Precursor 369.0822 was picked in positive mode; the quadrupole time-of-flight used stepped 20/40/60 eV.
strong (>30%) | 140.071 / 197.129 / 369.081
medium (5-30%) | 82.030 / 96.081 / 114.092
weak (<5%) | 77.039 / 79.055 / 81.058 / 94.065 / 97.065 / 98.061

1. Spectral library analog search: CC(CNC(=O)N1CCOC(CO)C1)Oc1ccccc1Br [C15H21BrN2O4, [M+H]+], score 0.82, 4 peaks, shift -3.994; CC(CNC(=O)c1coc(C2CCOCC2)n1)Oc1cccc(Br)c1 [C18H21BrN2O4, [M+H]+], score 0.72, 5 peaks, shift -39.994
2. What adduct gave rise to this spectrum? [M+H]+
3. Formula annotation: C16H21BrN2O3
4. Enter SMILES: CC(CNC(=O)N1CC2CCC(C1)O2)Oc1ccccc1Br
5. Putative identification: N-[2-(2-bromophenoxy)propyl]-8-oxa-3-azabicyclo[3.2.1]octane-3-carboxamide
